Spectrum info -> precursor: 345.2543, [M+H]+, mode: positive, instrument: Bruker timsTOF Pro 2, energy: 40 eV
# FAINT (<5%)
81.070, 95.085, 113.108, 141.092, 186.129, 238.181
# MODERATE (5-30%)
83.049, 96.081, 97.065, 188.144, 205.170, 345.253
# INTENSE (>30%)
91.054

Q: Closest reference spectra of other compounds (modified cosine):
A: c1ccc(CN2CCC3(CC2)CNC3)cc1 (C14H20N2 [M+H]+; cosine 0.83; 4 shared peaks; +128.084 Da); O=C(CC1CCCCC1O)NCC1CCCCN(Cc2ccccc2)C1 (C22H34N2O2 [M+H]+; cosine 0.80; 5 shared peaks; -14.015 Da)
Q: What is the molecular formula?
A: C21H32N2O2
Q: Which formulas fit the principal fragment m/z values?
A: 205.170 C13H21N2+; 188.144 C13H18N+; 186.129 C13H16N+; 97.065 C6H9O+; 96.081 C6H10N+; 95.085 C7H11+; 91.054 C7H7+; 83.049 C5H7O+
Q: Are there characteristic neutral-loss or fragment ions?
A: 91.054 = benzyl/tropylium
Q: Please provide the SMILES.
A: CC(C(=O)NCC1CC(C)N(Cc2ccccc2)C1)C1CCOCC1
